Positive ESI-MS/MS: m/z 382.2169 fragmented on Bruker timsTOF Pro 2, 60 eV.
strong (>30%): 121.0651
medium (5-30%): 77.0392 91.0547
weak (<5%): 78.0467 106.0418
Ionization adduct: [M+H]+
What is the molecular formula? C19H31N3O3S
What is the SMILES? N1(S(=O)(=O)N2CCCCCC2)CCCN(Cc2ccc(OC)cc2)CC1
Record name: 1-(azepane-1-sulfonyl)-4-[(4-methoxyphenyl)methyl]-1,4-diazepane
